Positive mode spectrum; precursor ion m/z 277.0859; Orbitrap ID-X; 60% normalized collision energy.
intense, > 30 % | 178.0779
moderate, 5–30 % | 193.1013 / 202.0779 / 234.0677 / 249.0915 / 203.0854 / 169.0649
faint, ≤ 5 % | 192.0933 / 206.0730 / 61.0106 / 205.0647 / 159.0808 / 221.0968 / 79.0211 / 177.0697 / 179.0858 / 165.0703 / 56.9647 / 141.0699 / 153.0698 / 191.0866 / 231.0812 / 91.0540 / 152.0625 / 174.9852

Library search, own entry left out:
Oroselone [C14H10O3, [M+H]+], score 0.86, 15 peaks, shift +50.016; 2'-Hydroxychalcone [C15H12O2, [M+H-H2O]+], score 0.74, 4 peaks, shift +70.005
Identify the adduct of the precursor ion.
[M+H]+
Neutral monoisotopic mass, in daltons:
276.0786
Suggest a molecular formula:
C18H12O3
Which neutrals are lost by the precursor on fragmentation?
CO (carbon monoxide) to 249.0915
Elucidated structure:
Cc1coc2c1C(=O)C(=O)c1c-2ccc2c(C)cccc12
Identify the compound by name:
Tanshinone I
